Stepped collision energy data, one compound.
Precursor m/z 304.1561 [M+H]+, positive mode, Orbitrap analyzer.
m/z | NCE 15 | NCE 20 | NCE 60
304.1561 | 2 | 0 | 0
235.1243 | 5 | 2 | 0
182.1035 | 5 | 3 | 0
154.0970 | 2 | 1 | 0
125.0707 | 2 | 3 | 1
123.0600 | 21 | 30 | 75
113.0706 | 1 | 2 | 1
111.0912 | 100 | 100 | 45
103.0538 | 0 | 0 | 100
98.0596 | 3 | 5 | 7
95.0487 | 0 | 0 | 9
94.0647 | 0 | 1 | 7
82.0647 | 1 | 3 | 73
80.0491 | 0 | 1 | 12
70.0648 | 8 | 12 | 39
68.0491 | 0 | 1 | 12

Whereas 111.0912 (C6H11N2+) is the most intense fragment under gentle conditions, 103.0538 (C8H7+) prevails under harsh ones.
- Which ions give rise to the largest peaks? 123.0600 C8H8F+, 111.0912 C6H11N2+, 103.0538 C8H7+, 82.0647 C5H8N+, 80.0491 C5H6N+, 70.0648 C4H8N+, 68.0491 C4H6N+
- Deduce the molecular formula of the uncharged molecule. C15H18FN5O
- Elucidated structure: CC(NC(=O)C1CCNc2c1nnn2C)c1ccc(F)cc1
